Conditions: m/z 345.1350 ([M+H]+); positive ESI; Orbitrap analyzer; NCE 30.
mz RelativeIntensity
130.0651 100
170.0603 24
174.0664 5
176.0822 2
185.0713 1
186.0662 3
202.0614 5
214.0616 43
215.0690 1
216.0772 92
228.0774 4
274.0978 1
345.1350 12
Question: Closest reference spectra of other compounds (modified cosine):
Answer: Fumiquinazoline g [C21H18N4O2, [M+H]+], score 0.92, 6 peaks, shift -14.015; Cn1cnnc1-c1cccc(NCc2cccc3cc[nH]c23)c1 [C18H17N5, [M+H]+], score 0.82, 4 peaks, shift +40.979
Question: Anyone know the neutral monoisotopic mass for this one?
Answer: 344.1273
Question: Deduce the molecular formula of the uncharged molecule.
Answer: C20H16N4O2
Question: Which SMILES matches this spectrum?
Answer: O=C1NCc2nc3ccccc3c(=O)n2C1Cc1c[nH]c2ccccc12
Question: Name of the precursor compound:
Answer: Glyantrypine
Question: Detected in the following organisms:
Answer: Aspergillus clavatus
